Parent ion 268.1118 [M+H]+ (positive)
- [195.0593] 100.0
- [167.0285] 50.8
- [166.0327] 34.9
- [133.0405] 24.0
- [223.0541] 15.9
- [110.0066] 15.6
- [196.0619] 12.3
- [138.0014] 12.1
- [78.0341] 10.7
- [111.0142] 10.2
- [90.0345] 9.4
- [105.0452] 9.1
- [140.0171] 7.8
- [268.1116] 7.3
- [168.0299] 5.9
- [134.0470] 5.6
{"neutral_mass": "267.1041", "formula": "C12H17N3O2S", "fragments": "195.0593 C9H11N2OS+, 167.0285 C7H7N2OS+, 166.0327 C8H8NOS+", "smiles": "CCSc1ccc(C(=O)NCC(=O)N(C)C)cn1", "instrument": "Bruker timsTOF Pro 2", "collision_energy": "stepped 20/40/60 eV", "ccs": "167.4"}
